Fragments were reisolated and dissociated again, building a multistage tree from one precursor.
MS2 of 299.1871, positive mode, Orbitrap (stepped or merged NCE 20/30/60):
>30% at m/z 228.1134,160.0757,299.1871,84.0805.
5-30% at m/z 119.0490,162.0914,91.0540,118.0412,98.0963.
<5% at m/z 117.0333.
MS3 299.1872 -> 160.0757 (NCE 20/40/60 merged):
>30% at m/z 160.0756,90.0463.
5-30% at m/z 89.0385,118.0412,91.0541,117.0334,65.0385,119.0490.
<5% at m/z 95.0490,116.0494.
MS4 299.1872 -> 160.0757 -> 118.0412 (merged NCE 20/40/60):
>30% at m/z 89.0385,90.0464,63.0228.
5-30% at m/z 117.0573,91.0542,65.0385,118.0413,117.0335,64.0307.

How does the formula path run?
C17H23N4O+ -(C7H13N3)-> C10H10NO+ -(C2H4N)-> C8H6O+
{"adduct": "[M+H]+", "formula": "C17H22N4O", "smiles": "O=C(NCCN1CCCC1)c1cccc(Cn2ccnc2)c1"}
